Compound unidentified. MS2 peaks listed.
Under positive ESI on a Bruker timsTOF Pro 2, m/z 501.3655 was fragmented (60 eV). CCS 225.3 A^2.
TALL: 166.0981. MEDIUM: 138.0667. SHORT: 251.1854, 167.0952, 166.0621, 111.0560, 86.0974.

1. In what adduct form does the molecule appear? [2M+H]+
2. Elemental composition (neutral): C13H22N4O
3. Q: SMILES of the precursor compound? CCN(C(=O)Nc1c(C)nn(CC)c1C)C1CC1
